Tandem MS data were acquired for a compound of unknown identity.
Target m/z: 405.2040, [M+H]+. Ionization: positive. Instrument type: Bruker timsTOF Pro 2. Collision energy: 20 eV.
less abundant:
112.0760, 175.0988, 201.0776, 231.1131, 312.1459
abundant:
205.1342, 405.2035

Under [M+H]+, neutral M equals 405.2040 - 1.0073 = 404.1967 Da.
108 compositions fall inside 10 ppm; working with C22H24N6O2 (+1.6 ppm; RDBE 14).
My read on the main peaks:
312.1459 C16H18N5O2+, loss of C6H7N
231.1131 C13H15N2O2+, loss of C9H10N4
205.1342 C12H17N2O+, loss of C10H8N4O
201.0776 C10H9N4O+, loss of C12H16N2O
175.0988 C9H11N4+, loss of C13H14N2O2
112.0760 C6H10NO+, loss of C16H15N5O
Annotation: O=C(Nc1ccccc1)C1CCCN(C(=O)NCc2ccnc(-n3cccn3)c2)C1, C22H24N6O2
